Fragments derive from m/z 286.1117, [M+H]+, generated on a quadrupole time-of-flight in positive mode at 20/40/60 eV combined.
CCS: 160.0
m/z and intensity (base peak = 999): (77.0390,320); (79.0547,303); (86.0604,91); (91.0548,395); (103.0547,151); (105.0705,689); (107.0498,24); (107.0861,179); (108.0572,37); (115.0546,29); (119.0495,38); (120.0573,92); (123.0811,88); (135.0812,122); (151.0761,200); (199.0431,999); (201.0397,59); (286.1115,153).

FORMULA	C13H19NO4S
NAME	4-(2-methoxy-4,5-dimethylbenzenesulfonyl)morpholine
SMILES	COc1cc(C)c(C)cc1S(=O)(=O)N1CCOCC1
